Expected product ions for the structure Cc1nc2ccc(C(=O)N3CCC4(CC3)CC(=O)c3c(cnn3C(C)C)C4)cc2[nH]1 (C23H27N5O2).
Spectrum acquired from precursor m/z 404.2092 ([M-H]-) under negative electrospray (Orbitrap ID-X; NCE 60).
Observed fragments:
strong (>30%): 334.155 362.161 404.208
medium (5-30%): 130.053 131.061 147.056 159.056 174.067 186.067 204.114 254.129 306.160
